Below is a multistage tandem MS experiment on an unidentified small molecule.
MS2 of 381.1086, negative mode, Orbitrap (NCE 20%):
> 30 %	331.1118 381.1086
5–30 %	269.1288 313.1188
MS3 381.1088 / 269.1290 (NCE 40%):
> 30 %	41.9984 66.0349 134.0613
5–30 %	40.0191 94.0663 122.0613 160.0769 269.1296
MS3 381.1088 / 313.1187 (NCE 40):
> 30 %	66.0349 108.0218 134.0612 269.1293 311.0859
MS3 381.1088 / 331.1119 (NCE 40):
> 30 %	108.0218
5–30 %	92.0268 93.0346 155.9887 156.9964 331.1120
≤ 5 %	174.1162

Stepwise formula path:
C18H19F2N2O3S-, minus CF2 gives C17H19N2O3S-
PRECURSOR_TYPE:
[M-H]-
Give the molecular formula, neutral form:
C18H20F2N2O3S
Assigned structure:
C(C)CN1Cc2cccc(NS(=O)(=O)c3ccccc3OC(F)F)c2C1
